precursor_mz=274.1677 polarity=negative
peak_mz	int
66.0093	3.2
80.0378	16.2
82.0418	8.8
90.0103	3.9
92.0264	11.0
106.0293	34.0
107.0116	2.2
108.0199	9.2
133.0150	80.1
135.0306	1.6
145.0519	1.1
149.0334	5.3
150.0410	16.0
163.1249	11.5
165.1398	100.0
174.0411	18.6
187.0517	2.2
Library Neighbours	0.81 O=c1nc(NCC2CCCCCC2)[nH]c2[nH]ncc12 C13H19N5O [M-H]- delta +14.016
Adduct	[M-H]-
Candidate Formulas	C14H21N5O (+1.3 ppm), C14H29NS2 (+3.0 ppm), C9H21F4N5 (+6.1 ppm); 7 CHNOPSFCl formulas within 10 ppm
Formula	C14H21N5O
Precursor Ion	C14H20N5O-
Groups	pyrazole; pyrimidine
Smiles	CC(C)(C)C1CCCC1Nc1nc(=O)c2cn[nH]c2[nH]1
Name	6-[(2-tert-butylcyclopentyl)amino]-1H,4H,7H-pyrazolo[3,4-d]pyrimidin-4-one
Instrument	Bruker timsTOF Pro 2
Collision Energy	60 eV
Ccs	170.1
